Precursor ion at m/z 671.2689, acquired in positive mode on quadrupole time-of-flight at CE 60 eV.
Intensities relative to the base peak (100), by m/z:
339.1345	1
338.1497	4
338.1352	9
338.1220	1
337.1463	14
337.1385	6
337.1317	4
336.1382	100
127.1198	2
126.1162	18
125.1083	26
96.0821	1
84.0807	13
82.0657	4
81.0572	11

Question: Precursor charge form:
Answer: [2M+H]+
Question: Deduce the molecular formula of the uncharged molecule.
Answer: C16H21N3O3S
Question: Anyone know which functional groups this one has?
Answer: lactam; tertiary amine; sulfonamide; benzene ring; piperazine; pyrrolidine
Question: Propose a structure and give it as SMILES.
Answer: O=C1NCCc2ccc(S(=O)(=O)N3CCN4CCCC4C3)cc21
